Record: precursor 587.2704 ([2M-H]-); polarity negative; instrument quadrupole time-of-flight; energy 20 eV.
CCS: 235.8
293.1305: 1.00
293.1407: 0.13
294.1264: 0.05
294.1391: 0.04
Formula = C15H19FN2O3
